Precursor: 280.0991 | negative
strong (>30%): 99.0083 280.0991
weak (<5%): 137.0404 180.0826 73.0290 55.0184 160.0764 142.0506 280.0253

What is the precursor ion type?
[M-H]-
Neutral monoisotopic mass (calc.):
281.1063
Which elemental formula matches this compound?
C14H16FNO4
How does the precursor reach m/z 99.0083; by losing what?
C10H12FNO
Functional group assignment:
carboxylic acid; amide; benzene ring; morpholine; aryl fluoride
Predicted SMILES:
O=C(O)CCC(=O)N1CCOC(c2ccc(F)cc2)C1
Instrument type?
Orbitrap ID-X
Energy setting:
NCE 20%
